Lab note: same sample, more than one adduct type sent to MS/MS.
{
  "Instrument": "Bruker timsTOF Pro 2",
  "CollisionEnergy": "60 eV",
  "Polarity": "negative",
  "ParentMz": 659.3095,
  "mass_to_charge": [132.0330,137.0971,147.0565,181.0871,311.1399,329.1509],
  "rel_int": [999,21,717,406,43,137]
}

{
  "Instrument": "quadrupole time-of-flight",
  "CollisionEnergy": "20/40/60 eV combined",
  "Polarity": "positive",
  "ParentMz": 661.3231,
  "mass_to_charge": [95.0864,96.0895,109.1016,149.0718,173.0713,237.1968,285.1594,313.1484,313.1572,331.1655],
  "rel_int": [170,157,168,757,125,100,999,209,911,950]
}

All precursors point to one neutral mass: 330.1584 from 659.3095 as [2M-H]-, 330.1579 from 661.3231 as [2M+H]+.
formula: C18H22N2O4
fragments: from the [2M-H]- precursor, 329.1509 C18H21N2O4-; 311.1399 C18H19N2O3-; 181.0871 C10H13O3-; 147.0565 C8H7N2O-; 132.0330 C7H4N2O-
smiles: C(=O)(O)C1(CC(=O)Nc2cc(C#N)ccc2OC)CCCCCC1
name: 1-{[(5-cyano-2-methoxyphenyl)carbamoyl]methyl}cycloheptane-1-carboxylic acid
